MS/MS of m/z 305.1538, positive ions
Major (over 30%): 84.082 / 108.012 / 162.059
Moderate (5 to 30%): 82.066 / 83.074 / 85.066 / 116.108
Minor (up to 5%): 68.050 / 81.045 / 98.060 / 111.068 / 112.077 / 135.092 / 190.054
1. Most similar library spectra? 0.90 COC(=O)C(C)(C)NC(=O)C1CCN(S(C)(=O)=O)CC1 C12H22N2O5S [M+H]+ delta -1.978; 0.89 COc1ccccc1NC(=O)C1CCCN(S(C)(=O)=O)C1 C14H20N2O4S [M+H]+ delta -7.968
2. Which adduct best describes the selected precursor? [M+H]+
3. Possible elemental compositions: C12H22FN4O2P (+0.3 ppm), C13H24N2O4S (+2.8 ppm), C16H21ClN4 (+3.4 ppm), C9H23F2N4O3P (-3.5 ppm), C15H25ClO4 (+7.8 ppm); 29 CHNOPSFCl formulas within 10 ppm
4. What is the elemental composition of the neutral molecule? C13H24N2O4S
5. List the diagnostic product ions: 84.082 = tetrahydropyridinium (piperidine type)
6. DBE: 3
7. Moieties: amide; methoxy; sulfonamide; piperidine
8. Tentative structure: COC1CC(N(C)C(=O)C2CCN(S(C)(=O)=O)CC2)C1
9. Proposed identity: 1-methanesulfonyl-N-methyl-N-[(1s,3s)-3-methoxycyclobutyl]piperidine-4-carboxamide
10. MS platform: Bruker timsTOF Pro 2
11. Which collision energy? 40 eV
12. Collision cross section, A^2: 169.1
